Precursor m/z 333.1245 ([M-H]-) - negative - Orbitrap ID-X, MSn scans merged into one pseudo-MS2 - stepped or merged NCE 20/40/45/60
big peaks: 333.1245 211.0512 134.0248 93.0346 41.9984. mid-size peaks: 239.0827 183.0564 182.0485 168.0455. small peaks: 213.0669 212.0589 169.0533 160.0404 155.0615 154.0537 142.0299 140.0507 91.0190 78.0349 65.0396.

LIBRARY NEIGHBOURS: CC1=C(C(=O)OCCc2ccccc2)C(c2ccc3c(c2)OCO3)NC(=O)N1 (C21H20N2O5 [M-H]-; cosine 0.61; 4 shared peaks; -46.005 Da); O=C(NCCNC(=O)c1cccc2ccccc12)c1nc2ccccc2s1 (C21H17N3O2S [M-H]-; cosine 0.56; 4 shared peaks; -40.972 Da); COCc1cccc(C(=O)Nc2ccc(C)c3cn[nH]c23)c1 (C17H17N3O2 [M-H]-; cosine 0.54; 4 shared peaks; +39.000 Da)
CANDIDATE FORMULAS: C20H18N2O3 (+0.1 ppm), C7H21Cl2FN10 (+1.8 ppm), C8H18F4N8S (+1.9 ppm); 31 CHNOPSFCl formulas within 5 ppm
FORMULA: C20H18N2O3
PRECURSOR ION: C20H17N2O3-
FRAGMENTS: 211.0512 C12H7N2O2-, 134.0248 C7H4NO2-, 93.0346 C6H5O-
DIAGNOSTIC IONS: 41.9984 = cyanate
GROUPS: amide; benzene ring; pyridine
SMILES: O=C(Nc1cccc(OCCOc2ccccc2)c1)c1cccnc1
